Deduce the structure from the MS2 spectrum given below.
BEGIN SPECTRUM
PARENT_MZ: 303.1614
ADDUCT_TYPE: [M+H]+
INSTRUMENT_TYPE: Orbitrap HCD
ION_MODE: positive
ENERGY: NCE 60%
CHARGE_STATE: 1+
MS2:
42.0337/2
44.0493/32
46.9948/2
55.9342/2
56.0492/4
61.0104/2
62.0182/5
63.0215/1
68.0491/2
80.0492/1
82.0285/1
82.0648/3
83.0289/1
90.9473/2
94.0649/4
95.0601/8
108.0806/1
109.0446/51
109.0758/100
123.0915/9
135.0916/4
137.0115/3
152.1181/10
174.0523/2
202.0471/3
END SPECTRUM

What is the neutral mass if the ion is [M+H]+? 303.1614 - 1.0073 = 302.1541 Da.
Note: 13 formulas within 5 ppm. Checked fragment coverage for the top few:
C16H19FN4O -0.5 ppm, 92%
C13H20F2N4O2 -4.3 ppm, 92%
C9H16F2N10 +4.6 ppm, 91%
C16H19FN4O and C13H20F2N4O2 explain the fragments about equally well. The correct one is C16H19FN4O (-0.5 ppm, RDBE 9).
MS2 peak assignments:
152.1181 C8H14N3+, loss of C8H6FNO
135.0916 C8H11N2+, loss of C8H9FN2O
123.0915 C7H11N2+, loss of C9H9FN2O
109.0758 C6H9N2+, loss of C10H11FN2O
109.0446 C7H6F+, loss of C9H14N4O; fluorobenzyl
95.0601 C5H7N2+, loss of C11H13FN2O
94.0649 C6H8N+, loss of C10H12FN3O
56.0492 C3H6N+, loss of C13H14FN3O
44.0493 C2H6N+, loss of C14H14FN3O
Fragment-to-structure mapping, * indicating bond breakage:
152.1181 *N1CCCc2c(cnn2C)C1
135.0916 *CCCc1c(C*)cnn1C
109.0446 *Cc1ccc(F)cc1
So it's Cn1ncc2c1CCCN(C(=O)NCc1ccc(F)cc1)C2, which fits C16H19FN4O.
